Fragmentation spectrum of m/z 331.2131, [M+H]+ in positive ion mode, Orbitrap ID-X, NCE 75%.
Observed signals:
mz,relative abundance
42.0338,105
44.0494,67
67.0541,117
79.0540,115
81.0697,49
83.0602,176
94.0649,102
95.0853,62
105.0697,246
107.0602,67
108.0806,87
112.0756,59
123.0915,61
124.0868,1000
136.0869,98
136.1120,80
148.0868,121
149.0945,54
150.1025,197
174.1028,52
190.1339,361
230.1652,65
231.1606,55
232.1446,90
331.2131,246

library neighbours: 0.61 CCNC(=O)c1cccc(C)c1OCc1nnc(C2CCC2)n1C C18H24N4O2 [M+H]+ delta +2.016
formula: C18H26N4O2
fragments: 190.1339 C11H16N3+; 124.0868 C6H10N3+; 105.0697 C8H9+
smiles: Cc1cc(N2C3CCC2CC2(C3)CN(C)C(=O)C(C)O2)nc(C)n1
